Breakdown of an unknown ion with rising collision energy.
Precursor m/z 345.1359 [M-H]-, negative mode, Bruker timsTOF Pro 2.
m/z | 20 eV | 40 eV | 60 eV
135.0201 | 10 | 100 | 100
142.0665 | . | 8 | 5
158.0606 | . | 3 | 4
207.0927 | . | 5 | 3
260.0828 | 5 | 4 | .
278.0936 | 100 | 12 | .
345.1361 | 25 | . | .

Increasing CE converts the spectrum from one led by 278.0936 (C16H12N3O2-) to one led by 135.0201 (C6H3N2O2-).
Question: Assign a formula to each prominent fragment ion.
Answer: 278.0936 C16H12N3O2-, 135.0201 C6H3N2O2-
Question: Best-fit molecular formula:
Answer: C20H18N4O2
Question: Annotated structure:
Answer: c1(C)cc(C(=O)Nc2ncccc2OCCCC#N)c2ccccc2n1
